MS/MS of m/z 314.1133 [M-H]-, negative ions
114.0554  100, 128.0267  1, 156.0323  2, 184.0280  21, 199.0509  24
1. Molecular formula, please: C16H17N3O4
2. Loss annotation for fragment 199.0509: C5H9NO2
3. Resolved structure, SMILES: c1cccc2c(CC(=O)N3CCCC3C(=O)O)nn(C)c(=O)c12
4. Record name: 1-[2-(3-methyl-4-oxo-3,4-dihydrophthalazin-1-yl)acetyl]pyrrolidine-2-carboxylic acid
5. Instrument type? Bruker timsTOF Pro 2
6. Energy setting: 40 eV
7. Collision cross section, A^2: 176.8
